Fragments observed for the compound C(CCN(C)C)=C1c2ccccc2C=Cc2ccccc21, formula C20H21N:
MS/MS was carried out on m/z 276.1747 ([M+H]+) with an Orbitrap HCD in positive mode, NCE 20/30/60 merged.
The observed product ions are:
> 30 % at m/z 276.175 231.117 216.094 215.086.
5–30 % at m/z 205.102 204.094 203.086 191.086 153.070 115.054 84.081 58.065.
≤ 5 % at m/z 233.133 229.102 228.094 202.078 190.078 178.078 117.070 42.034.
